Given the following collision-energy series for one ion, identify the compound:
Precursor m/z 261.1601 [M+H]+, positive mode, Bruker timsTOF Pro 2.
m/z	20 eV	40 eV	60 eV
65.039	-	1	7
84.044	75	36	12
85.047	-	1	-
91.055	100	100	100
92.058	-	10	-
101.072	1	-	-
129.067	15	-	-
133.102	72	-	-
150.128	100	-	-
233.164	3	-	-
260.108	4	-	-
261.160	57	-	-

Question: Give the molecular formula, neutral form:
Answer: C15H20N2O2
Question: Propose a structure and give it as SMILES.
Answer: CCC(CNC(=O)C1CCC(=O)N1)c1ccccc1
